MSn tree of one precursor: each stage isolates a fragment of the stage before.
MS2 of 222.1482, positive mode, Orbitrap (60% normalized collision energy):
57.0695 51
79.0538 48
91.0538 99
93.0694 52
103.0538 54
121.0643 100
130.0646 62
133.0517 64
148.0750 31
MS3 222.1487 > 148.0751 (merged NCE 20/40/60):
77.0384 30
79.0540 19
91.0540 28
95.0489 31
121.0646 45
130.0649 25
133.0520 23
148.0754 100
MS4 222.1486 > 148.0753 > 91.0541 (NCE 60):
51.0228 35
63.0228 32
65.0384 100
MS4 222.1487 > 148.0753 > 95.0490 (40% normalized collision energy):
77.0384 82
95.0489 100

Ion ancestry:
C13H20NO2+ -(C4H10O)-> C9H10NO+ -(C2H3NO)-> C7H7+
C13H20NO2+ -(C4H10O)-> C9H10NO+ -(C3H3N)-> C6H7O+
Q: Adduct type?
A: [M+H-H2O]+
Q: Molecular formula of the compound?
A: C13H21NO3
Q: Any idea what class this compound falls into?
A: Benzene and substituted derivatives / Benzyl alcohols
Q: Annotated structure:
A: CC(C)(C)NCC(O)c1ccc(O)c(CO)c1
Q: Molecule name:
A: Salbutamol
